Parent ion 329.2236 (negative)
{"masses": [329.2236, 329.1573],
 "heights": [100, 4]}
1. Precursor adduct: [M-H]-
2. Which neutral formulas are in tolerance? C20H30N2O2 (+0.4 ppm), C17H31FN2O3 (-3.0 ppm), C15H30F4N2O (+4.4 ppm); 7 CHNOPSFCl formulas within 5 ppm
3. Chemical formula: C20H30N2O2
4. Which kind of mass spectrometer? Orbitrap ID-X
5. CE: 20% (normalized)
